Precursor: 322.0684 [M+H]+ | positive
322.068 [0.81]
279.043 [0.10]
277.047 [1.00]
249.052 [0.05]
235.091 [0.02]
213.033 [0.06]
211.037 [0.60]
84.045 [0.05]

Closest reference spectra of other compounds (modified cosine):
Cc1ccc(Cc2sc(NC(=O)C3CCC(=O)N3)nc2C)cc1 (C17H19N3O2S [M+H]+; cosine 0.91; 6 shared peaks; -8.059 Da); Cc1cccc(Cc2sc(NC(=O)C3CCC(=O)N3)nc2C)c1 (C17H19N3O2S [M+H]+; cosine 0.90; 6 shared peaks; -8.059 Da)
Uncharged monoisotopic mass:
321.0606
Formulas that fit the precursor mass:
C10H18ClF2NO4S (-0.6 ppm), C14H15N3O2S2 (+1.7 ppm), C10H21ClFNO3S2 (-7.5 ppm); 73 CHNOPSFCl formulas within 10 ppm
Molecular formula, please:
C14H15N3O2S2
Write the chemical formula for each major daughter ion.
277.047 C13H13N2OS2+; 249.052 C12H13N2S2+; 211.037 C9H11N2S2+; 84.045 C4H6NO+
Which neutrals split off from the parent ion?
CH3NO (formamide (or NH3 + CO)) to 277.047
Substructure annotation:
amide, lactam, thiophene, thiazole
Proposed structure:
Cc1ccc(-c2nc(NC(=O)C3CCC(=O)N3)sc2C)s1
Compound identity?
N-[5-methyl-4-(5-methylthiophen-2-yl)-1,3-thiazol-2-yl]-5-oxopyrrolidine-2-carboxamide
MS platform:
Bruker timsTOF Pro 2
Collision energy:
20 eV
CCS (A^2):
178.5
